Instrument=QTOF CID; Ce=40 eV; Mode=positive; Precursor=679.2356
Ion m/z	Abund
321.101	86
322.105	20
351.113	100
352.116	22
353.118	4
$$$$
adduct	[2M+Na]+
formula	C18H17FN2O3
precursor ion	C36H34F2N4NaO6+
fragments	321.101 C17H15FN2NaO2+
rdbe	11
smiles	O=C(NCc1cc(F)cc2c1OCOC2)N1Cc2ccccc2C1
name	N-[(6-fluoro-2,4-dihydro-1,3-benzodioxin-8-yl)methyl]-2,3-dihydro-1H-isoindole-2-carboxamide
